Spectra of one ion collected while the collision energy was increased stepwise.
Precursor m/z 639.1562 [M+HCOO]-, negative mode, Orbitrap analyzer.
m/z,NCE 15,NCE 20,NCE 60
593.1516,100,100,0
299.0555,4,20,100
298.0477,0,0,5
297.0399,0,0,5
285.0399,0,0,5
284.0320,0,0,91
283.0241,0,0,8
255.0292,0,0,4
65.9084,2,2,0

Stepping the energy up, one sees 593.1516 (C27H29O15-) lose its lead to 299.0555 (C16H11O6-).
FORMULA: C27H30O15
CLASS: Phenylpropanoids and polyketides / Flavonoids
NAME: 3'-Methoxyapiin
SMILES: c1c(OC2OC(CO)C(O)C(O)C2OC2OCC(O)(CO)C2O)cc(O)c2c(=O)cc(-c3ccc(O)c(OC)c3)oc12
REPORTED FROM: Apium graveolens
